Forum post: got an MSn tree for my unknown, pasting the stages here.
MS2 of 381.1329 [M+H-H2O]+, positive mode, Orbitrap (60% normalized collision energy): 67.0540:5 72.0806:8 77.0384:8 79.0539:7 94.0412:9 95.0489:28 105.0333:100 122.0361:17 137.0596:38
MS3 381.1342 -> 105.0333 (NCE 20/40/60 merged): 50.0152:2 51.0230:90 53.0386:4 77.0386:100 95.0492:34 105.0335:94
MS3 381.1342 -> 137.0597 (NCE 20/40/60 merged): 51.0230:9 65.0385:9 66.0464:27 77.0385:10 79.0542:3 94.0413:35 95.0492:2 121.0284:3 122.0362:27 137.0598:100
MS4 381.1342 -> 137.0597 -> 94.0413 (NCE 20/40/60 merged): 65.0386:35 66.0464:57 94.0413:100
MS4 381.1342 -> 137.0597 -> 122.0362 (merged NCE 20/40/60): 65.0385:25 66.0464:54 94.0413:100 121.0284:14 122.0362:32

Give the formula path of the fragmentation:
C22H21O6+ -(C15H16O5)-> C7H5O+
C22H21O6+ -(C14H12O4)-> C8H9O2+ -(C2H3O)-> C6H6O+
C22H21O6+ -(C14H12O4)-> C8H9O2+ -(CH3)-> C7H6O2+
{"formula": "C22H22O7", "smiles": "COC1C=C(COC(=O)c2ccccc2)C(O)C(OC(=O)c2ccccc2)C1O"}
